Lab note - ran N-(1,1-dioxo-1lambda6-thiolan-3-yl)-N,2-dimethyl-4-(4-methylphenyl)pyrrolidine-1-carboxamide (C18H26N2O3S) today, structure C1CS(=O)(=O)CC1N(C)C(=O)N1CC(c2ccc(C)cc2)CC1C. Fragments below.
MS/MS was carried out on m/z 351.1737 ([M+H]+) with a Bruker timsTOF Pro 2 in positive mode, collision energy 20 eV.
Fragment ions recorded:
- s, 30-100%: 159.1173 [C12H15+]	202.1231 [C13H16NO+]
- m, 5-30%: 119.0494	160.0761 [C10H10NO+]
- w, 0-5%: 105.0705 [C8H9+]
Ion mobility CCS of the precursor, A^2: 189.6
